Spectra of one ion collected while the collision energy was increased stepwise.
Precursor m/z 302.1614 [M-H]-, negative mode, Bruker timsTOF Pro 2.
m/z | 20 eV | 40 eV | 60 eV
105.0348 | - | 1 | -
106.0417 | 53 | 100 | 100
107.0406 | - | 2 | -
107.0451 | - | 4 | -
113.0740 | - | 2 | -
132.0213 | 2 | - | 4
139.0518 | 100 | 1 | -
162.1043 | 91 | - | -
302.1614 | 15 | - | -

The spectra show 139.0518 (C6H7N2O2-) as the strongest signal at low energy, with 106.0417 (C5H4N3-) taking its place at high energy.
fragments: 162.1043 C9H12N3-; 139.0518 C6H7N2O2-; 106.0417 C5H4N3-
formula: C15H21N5O2
smiles: CC(C)(C)n1cc(C#N)cc1NC(=O)NCC1CCC(=O)N1
